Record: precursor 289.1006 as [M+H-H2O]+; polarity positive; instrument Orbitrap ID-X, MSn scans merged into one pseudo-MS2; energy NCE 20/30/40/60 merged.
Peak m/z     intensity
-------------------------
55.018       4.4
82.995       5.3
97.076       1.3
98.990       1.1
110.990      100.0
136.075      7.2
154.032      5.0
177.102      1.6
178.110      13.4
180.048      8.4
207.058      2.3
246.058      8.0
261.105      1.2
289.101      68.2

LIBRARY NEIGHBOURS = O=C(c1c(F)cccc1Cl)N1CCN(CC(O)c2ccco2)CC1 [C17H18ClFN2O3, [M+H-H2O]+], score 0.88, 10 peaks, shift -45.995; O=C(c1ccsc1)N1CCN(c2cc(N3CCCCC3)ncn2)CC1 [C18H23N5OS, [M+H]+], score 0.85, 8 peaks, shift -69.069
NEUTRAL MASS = 306.1038
CANDIDATE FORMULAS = C15H18N2O3S (+0.2 ppm), C18H14F4 (+2.4 ppm), C16H11FN6 (+3.2 ppm); 26 CHNOPSFCl formulas within 5 ppm
FORMULA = C15H18N2O3S
FRAGMENTS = 180.048 C9H10NOS+; 178.110 C10H14N2O+; 110.990 C5H3OS+
SMILES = O=C(c1cccs1)N1CCN(CC(O)c2ccco2)CC1
